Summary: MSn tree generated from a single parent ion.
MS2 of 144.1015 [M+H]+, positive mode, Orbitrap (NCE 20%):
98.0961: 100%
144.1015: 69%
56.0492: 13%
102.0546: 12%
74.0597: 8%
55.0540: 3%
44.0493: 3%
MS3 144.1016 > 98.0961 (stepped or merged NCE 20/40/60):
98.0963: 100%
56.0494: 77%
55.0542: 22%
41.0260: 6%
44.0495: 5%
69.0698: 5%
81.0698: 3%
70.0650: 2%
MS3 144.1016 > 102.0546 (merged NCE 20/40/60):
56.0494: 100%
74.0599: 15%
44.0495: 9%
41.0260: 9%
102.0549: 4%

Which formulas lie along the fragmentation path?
C7H14NO2+ -(CH2O2)-> C6H12N+
C7H14NO2+ -(C3H6)-> C4H8NO2+
1. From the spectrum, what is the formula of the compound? C7H13NO2
2. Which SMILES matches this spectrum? N1(C(C)C(=O)O)CC(C)C1
